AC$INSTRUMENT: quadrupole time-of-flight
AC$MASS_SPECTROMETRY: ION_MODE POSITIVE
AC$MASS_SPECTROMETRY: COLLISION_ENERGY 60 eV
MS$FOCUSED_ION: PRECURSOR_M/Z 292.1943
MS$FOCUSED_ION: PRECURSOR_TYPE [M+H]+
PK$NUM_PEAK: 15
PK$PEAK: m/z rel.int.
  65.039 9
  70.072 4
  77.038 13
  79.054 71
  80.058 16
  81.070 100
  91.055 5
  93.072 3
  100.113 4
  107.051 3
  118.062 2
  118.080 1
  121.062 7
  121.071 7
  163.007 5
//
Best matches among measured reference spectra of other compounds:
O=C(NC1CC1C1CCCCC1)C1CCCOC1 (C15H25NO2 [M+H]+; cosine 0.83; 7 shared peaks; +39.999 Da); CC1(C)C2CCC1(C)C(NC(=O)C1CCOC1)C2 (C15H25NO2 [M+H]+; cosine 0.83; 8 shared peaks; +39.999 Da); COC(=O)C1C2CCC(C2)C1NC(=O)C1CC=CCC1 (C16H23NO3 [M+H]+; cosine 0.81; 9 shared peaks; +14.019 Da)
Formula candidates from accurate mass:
C12H23F2N5O (-0.1 ppm), C14H29NO3S (+0.7 ppm), C10H25N7OS (+9.9 ppm); 7 CHNOPSFCl formulas within 10 ppm
Composition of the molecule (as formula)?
C14H29NO3S
Rings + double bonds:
1
In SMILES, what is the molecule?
C(CC)N(CCS(C)(=O)=O)C1CC(OCC)C1(C)C
Record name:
3-ethoxy-N-(2-methanesulfonylethyl)-2,2-dimethyl-N-propylcyclobutan-1-amine
